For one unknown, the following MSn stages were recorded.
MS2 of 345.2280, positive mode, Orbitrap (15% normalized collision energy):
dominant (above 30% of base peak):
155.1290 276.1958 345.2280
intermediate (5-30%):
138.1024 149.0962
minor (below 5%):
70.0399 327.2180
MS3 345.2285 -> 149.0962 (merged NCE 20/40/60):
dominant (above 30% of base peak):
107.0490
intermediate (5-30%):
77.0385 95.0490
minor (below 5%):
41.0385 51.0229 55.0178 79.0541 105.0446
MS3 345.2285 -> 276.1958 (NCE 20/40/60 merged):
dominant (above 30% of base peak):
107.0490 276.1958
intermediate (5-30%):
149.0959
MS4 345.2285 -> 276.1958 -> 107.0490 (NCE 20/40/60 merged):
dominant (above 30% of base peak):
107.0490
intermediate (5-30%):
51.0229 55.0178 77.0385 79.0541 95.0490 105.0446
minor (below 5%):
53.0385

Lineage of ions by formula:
C19H29N4O2+ -(C9H16N4O)-> C10H13O+
C19H29N4O2+ -(C2H3N3)-> C17H26NO2+ -(C10H19NO)-> C7H7O+
Which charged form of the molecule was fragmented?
[M+H]+
Provide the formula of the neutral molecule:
C19H28N4O2
Suggested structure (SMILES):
CCCOc1ccc(CCC(=O)NC(Cn2nccn2)C(C)C)cc1
